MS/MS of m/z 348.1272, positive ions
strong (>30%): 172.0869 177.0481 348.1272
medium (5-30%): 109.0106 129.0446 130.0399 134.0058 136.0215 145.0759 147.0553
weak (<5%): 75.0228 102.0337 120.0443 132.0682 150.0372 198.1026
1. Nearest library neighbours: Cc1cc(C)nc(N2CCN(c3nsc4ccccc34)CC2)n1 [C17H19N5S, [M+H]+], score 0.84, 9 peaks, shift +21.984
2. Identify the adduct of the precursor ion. [M+H]+
3. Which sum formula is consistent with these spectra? C19H17N5S
4. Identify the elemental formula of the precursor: C19H18N5S+
5. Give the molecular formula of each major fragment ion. 177.0481 C9H9N2S+; 172.0869 C10H10N3+; 136.0215 C7H6NS+; 134.0058 C7H4NS+; 129.0446 C8H5N2+
6. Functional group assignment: benzene ring, piperazine
7. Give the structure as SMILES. c1ccc2nc(N3CCN(c4nsc5ccccc45)CC3)cnc2c1
8. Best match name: 2-[4-(1,2-benzothiazol-3-yl)piperazin-1-yl]quinoxaline
9. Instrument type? Orbitrap ID-X, MSn scans merged into one pseudo-MS2
10. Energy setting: merged NCE 20/40/45/60
